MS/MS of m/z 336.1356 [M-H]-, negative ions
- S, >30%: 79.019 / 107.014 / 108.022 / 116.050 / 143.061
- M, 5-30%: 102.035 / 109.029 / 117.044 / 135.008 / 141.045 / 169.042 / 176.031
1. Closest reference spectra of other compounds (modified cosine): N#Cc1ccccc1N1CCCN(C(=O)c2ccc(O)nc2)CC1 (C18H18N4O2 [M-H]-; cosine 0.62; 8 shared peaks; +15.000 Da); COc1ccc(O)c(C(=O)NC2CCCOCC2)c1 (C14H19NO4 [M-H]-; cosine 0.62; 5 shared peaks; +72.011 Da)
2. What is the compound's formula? C19H19N3O3
3. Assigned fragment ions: 143.061 C9H7N2-, 116.050 C8H6N-, 79.019 C5H3O-
4. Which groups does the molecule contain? amide; phenol; methoxy; benzene ring; pyrazole
5. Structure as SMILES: CC(NC(=O)c1cc(O)ccc1OC)c1ccccc1-n1cccn1
6. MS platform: Bruker timsTOF Pro 2
7. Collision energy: 60 eV
8. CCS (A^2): 189.5
